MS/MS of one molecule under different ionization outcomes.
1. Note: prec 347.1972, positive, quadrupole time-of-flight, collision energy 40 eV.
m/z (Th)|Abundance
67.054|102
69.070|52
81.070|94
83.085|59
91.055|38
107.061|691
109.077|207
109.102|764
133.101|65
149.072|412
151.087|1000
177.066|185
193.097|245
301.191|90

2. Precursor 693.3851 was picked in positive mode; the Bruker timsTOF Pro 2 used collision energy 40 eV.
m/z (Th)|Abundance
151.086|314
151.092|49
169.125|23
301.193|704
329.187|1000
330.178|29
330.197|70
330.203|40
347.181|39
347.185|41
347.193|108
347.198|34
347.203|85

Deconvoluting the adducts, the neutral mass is 346.1899 from 347.1972 as [M+H]+; 346.1889 from 693.3851 as [2M+H]+.
{"formula": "C19H26N2O4", "fragments": "from the [2M+H]+ precursor, 347.198 C19H27N2O4+; 329.187 C19H25N2O3+; 301.193 C18H25N2O2+; 151.086 C8H11N2O+", "smiles": "OC(=O)CC(C)(C(=O)Nc1ccc(NC(C)=O)cc1)C1CCCCC1", "name": "3-cyclohexyl-3-[(4-acetamidophenyl)carbamoyl]-3-methylpropanoic acid"}
